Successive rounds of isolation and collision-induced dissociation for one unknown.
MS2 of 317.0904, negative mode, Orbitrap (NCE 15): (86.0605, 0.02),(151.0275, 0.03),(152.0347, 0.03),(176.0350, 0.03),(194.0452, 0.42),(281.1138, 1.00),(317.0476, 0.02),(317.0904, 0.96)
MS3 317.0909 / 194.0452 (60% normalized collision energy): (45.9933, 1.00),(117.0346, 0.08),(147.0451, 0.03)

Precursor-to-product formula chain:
C13H18ClN2O5-, minus C4H10ClNO gives C9H8NO4-
Question: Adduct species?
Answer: [M+Cl]-
Question: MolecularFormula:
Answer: C13H18N2O5
Question: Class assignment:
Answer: Benzenoids > Benzene and substituted derivatives
Question: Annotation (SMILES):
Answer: CC(C)C(=O)NC(CO)C(O)c1ccc([N+](=O)[O-])cc1
Question: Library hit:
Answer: Corynecin III
